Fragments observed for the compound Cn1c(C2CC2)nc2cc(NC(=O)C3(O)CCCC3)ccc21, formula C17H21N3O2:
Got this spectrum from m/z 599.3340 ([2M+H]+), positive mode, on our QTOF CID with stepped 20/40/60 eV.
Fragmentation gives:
moz = [214.099,254.154,254.164,282.161,300.171];
abundance = [22,26,119,73,999];
label = ["C12H12N3O+","","C16H20N3+","C17H20N3O+","C17H22N3O2+"]
